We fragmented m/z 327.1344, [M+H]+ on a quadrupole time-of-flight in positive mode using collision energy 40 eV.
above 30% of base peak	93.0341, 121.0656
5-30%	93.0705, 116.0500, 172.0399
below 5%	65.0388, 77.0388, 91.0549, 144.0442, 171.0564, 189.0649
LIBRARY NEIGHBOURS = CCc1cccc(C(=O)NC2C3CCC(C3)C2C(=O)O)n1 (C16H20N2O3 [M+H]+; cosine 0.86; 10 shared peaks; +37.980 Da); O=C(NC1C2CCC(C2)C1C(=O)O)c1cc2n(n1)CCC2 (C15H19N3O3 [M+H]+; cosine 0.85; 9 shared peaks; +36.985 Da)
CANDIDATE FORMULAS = C18H18N2O4 (+1.4 ppm), C21H17F3 (-3.4 ppm), C12H27N2O2PS2 (+6.0 ppm); 54 CHNOPSFCl formulas within 10 ppm
FORMULA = C18H18N2O4
FRAGMENTS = 172.0399 C10H6NO2+, 121.0656 C8H9O+, 93.0341 C6H5O+
SMILES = O=C(NC1C2CCC(C2)C1C(=O)O)c1coc(-c2ccccc2)n1
